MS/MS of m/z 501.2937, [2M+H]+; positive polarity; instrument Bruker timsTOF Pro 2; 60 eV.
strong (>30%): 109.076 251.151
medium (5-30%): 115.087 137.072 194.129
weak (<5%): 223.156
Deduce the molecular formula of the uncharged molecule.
C12H18N4O2
Major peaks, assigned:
251.151 C12H19N4O2+; 137.072 C7H9N2O+; 109.076 C6H9N2+
Tentative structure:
Cc1n[nH]c(C)c1CC(=O)N1CCN(C)C(=O)C1
